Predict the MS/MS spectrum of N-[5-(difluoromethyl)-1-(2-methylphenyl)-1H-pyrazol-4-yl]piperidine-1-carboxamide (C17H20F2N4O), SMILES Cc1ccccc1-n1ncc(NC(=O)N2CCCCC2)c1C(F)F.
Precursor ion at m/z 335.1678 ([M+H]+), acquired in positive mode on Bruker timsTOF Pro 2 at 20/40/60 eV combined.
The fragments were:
peakList = [(335.1688,63),(315.1621,100),(295.1562,12),(250.0796,97),(235.0560,12),(230.0735,32),(210.0672,12),(207.0709,15),(187.0652,8),(180.0527,12),(155.0613,8),(112.0766,25)]
